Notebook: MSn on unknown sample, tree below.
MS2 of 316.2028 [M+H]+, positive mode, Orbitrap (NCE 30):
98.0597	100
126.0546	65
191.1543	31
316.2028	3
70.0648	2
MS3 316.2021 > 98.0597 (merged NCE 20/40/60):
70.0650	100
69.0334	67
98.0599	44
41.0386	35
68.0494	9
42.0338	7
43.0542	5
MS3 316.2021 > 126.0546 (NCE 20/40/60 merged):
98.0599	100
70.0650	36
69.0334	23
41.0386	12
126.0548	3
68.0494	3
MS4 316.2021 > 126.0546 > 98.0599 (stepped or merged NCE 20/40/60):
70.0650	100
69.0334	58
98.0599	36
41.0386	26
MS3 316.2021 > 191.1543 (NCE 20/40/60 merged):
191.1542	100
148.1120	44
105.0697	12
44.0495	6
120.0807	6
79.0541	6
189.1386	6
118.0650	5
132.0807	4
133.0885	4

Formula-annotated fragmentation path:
C18H26N3O2+ -(C13H18N2O)-> C5H8NO+
C18H26N3O2+ -(C12H18N2)-> C6H8NO2+ -(CO)-> C5H8NO+
C18H26N3O2+ -(C6H7NO2)-> C12H19N2+
{"formula": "C18H25N3O2", "class": "Organoheterocyclic compounds > Diazinanes > Piperazines", "smiles": "Cc1cccc(C)c1N1CCN(C(=O)CN2CCCC2=O)CC1"}
